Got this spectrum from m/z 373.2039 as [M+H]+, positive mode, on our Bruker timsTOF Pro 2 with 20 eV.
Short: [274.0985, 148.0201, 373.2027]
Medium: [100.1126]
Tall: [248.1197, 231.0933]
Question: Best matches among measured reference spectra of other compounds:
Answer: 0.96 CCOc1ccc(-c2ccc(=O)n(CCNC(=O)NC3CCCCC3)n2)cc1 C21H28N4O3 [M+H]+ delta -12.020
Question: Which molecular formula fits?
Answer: C20H25FN4O2
Question: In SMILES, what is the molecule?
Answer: N#Cc1cc(C(=O)N2CCC(NC(=O)NC3CCCCC3)CC2)ccc1F
